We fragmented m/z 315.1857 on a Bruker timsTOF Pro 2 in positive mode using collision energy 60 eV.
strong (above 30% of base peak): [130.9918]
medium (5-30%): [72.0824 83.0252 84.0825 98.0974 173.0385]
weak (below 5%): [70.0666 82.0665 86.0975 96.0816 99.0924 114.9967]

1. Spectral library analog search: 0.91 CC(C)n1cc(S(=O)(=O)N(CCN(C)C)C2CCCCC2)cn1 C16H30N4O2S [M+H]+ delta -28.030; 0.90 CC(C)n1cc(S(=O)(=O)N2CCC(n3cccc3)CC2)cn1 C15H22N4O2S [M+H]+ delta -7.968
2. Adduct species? [M+H]+
3. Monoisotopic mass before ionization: 314.1776
4. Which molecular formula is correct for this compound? C14H26N4O2S
5. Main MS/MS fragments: 130.9918 C3H3N2O2S+; 84.0825 C5H10N+; 72.0824 C4H10N+
6. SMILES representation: CCC1CN(C)CCCN1S(=O)(=O)c1cnn(C(C)C)c1
